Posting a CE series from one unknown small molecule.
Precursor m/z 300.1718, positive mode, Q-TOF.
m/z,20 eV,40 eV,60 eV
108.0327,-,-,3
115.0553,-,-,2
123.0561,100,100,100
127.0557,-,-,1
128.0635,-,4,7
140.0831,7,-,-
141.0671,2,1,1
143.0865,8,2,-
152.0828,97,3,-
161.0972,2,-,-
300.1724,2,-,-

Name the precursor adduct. [M+H]+
Dominant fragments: 152.0828 C7H10N3O+, 123.0561 C6H7N2O+
Suggest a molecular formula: C17H21N3O2
Q: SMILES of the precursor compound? c1(C2OCCC2CNC(=O)c2cc(CC)n[nH]2)ccccc1
